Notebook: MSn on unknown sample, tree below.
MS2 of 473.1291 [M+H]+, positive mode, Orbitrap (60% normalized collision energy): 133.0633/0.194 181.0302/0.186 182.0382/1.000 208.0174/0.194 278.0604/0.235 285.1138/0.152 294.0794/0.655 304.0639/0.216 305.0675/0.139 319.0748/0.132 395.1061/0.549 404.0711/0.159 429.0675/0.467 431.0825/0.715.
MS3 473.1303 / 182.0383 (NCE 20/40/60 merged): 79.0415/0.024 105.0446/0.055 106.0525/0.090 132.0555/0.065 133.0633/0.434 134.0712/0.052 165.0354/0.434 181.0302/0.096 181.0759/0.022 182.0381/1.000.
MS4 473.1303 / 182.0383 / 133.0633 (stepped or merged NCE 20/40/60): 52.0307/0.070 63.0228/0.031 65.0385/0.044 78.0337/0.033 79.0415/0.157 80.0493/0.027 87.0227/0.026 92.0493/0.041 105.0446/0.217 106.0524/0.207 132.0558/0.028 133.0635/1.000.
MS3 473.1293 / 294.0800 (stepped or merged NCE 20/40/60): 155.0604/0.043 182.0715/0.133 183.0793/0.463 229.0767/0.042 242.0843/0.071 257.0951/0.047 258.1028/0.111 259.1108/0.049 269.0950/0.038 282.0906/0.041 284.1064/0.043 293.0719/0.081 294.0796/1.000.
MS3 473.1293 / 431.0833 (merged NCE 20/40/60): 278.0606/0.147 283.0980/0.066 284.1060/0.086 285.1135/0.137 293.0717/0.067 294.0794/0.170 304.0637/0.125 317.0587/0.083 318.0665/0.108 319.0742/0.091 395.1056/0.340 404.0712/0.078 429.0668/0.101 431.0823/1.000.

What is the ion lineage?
C27H23Cl2N4+, minus C3H6 gives C24H17Cl2N4+
{"formula": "C27H22Cl2N4", "smiles": "CC(C)N=c1cc2n(-c3ccc(Cl)cc3)c3ccccc3nc-2cc1Nc1ccc(Cl)cc1", "name": "clofazimine"}
